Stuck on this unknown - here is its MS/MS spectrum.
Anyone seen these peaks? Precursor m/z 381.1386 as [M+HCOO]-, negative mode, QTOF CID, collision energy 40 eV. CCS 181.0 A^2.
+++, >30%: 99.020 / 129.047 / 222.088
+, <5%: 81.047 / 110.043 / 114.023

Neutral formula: C13H19F3N4O3. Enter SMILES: Cc1noc(C)c1C(C)NC(=O)NCC(=O)N(C)CC(F)(F)F.
